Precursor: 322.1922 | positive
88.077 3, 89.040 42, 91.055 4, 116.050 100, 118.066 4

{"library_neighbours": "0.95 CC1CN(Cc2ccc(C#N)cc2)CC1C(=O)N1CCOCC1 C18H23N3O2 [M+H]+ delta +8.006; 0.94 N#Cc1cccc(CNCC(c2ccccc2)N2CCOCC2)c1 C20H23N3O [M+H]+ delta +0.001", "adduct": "[M+H]+", "candidate_formulas": "C20H23N3O (+2.5 ppm), C12H27N5O3S (+4.6 ppm), C16H29ClFNO2 (-6.7 ppm), C13H20FN9 (+7.3 ppm), C13H28N3O4P (+9.9 ppm); 17 CHNOPSFCl formulas within 10 ppm", "formula": "C20H23N3O", "precursor_ion": "C20H24N3O+", "groups": "secondary amine, tertiary amine, nitrile, benzene ring, morpholine", "smiles": "N#Cc1ccc(CNCC(c2ccccc2)N2CCOCC2)cc1", "instrument": "Bruker timsTOF Pro 2", "collision_energy": "60 eV", "ccs": "179.0"}
